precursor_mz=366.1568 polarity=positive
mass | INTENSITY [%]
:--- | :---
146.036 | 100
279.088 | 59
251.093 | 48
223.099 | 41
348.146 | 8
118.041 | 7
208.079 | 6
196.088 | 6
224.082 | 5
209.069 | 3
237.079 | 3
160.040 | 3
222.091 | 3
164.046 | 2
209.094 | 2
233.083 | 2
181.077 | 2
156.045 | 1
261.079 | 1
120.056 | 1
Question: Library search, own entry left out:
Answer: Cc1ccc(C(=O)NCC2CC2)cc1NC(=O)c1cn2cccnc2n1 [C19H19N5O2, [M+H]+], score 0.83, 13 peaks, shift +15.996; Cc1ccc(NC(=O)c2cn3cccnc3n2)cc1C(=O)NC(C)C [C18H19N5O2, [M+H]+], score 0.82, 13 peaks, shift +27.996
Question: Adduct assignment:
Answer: [M+H]+
Question: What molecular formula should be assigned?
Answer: C19H19N5O3
Question: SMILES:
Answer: Cc1ccc(NC(=O)c2cn3cccnc3n2)cc1C(=O)N1CCOCC1
Question: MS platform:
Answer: Bruker timsTOF Pro 2
Question: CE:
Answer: 40 eV
Question: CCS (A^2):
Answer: 186.3
